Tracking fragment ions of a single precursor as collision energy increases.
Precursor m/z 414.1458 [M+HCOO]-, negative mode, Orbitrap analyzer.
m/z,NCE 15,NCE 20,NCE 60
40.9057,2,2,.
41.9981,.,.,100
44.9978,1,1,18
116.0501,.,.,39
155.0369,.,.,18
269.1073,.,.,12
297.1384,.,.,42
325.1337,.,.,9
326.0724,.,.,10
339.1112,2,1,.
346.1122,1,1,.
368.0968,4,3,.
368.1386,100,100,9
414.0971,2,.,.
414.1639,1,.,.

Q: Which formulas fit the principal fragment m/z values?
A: 297.1384 C21H17N2-, 269.1073 C19H13N2-, 155.0369 C10H5NO-, 116.0501 C8H6N-, 41.9981 CNO-
Q: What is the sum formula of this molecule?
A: C23H19N3O2
Q: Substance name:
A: Tivantinib
Q: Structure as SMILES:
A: O=C1NC(=O)C(c2cn3c4c(cccc24)CCC3)C1c1c[nH]c2ccccc12
